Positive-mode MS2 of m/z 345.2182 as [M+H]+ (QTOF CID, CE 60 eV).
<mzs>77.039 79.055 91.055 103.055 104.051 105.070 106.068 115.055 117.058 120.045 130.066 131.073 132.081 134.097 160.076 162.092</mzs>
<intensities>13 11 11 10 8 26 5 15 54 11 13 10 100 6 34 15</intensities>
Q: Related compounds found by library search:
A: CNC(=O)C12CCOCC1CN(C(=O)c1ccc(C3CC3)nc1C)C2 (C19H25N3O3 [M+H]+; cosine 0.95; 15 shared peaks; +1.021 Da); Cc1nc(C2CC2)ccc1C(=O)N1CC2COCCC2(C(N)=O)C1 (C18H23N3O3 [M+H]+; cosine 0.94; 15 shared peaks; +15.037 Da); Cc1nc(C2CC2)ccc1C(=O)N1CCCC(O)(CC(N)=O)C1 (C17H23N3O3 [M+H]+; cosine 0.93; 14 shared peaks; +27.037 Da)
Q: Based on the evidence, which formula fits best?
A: C20H28N2O3
Q: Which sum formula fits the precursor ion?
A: C20H29N2O3+
Q: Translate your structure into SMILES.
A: Cc1nc(C2CC2)ccc1C(=O)N1CC(C)OC2(CCOC(C)C2)C1
